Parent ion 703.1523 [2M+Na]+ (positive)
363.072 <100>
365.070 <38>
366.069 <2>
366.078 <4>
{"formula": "C15H17ClN2O5", "instrument": "Bruker timsTOF Pro 2", "collision_energy": "stepped 20/40/60 eV", "ccs": "251.5"}
